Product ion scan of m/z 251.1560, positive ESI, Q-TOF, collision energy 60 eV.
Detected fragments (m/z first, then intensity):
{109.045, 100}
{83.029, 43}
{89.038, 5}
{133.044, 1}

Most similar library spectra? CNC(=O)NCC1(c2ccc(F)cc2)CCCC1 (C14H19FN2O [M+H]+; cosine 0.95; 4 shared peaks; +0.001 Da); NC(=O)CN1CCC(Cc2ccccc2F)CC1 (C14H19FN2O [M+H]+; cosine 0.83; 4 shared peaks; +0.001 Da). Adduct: [M+H]+. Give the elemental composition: C14H19FN2O. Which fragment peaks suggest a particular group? 109.045 = fluorobenzyl. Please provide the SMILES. NCCCC(=O)N(Cc1cccc(F)c1)C1CC1.
